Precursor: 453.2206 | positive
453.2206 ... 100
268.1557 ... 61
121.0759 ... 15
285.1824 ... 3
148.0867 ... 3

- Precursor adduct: [M+H]+
- Formulas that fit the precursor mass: C17H34FN6O3PS (-0.3 ppm), C24H26F2N6O (-0.6 ppm), C17H32N4O10 (+3.3 ppm), C25H37ClO3S (-4.1 ppm); 82 CHNOPSFCl formulas within 5 ppm
- Which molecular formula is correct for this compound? C24H26F2N6O
- Product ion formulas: 285.1824 C15H21N6+, 268.1557 C15H18N5+, 121.0759 C7H9N2+
- Note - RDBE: 14
- Present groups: amide; benzene ring; pyridine; piperazine; aryl fluoride
- Inferred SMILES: CC(NC(=O)CCc1ccc(F)c(F)c1)c1cncc(N2CCN(c3ccccn3)CC2)n1
- Instrument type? Orbitrap ID-X
- Energy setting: NCE 20
